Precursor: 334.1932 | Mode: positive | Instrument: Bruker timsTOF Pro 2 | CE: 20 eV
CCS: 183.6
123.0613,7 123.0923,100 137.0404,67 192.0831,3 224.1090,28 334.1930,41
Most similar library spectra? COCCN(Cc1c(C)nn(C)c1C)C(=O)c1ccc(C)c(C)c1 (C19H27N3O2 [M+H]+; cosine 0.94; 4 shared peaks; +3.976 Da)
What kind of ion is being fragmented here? [M+H]+
Candidate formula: C18H24FN3O2
Which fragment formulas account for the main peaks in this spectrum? 224.1090 C12H15FNO2+, 137.0404 C8H6FO+
Groups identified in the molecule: amide, methoxy, benzene ring, pyrazole, aryl fluoride
Which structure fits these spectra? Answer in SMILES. COCCN(Cc1c(C)nn(C)c1C)C(=O)c1ccc(C)c(F)c1
